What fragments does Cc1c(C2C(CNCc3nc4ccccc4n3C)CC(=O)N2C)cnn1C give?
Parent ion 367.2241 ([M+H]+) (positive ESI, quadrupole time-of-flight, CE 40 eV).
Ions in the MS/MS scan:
strong (>30%): 145.0765
medium (5-30%): 110.0607 133.0766 174.1029
weak (<5%): 175.0869 206.1290
